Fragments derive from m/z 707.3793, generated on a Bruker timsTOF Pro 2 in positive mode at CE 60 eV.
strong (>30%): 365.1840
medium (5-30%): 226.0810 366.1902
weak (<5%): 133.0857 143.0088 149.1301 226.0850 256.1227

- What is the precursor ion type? [2M+Na]+
- Which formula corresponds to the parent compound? C20H26N2O3
- Give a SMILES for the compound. Cc1noc(C)c1COc1ccc(C(=O)NC2CCCCCC2)cc1
